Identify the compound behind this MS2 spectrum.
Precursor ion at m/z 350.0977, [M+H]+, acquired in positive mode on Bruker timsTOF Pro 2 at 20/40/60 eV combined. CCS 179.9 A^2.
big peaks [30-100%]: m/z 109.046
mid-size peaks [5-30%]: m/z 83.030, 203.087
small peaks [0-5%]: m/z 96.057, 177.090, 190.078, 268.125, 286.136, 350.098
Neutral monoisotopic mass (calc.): 349.0896. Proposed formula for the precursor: C16H17FN3O3S+. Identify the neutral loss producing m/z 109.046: C9H11N3O3S. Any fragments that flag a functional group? 109.046 = fluorobenzyl. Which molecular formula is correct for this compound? C16H16FN3O3S. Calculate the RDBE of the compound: 10. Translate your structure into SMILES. Cc1cc(S(=O)(=O)Nc2ccnn2Cc2ccc(F)cc2)c(C)o1.
